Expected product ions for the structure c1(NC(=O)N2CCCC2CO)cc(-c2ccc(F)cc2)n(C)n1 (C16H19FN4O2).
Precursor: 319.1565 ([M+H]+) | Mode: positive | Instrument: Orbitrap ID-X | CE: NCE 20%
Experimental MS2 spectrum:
Ion m/z | RelativeIntensity | ion
---: | ---: | ---:
84.0806 | 10 | C5H10N+
85.0647 | 2 | C5H9O+
102.0912 | 81 | C5H12NO+
128.0705 | 10 | C6H10NO2+
192.0931 | 100 | C10H11FN3+
218.0725 | 40 | C11H9FN3O+
319.1565 | 39 | C16H20FN4O2+
